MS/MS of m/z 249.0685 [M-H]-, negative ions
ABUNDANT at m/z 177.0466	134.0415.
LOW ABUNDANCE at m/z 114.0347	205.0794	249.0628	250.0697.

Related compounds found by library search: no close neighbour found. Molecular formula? C12H11FN2O3. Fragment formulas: 177.0466 C9H6FN2O-, 134.0415 C8H5FN-, 114.0347 C8H4N-. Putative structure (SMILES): O=C(O)CCNC(=O)c1cc2c(F)cccc2[nH]1. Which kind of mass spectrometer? Bruker timsTOF Pro 2. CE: 20/40/60 eV combined. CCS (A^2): 161.5.
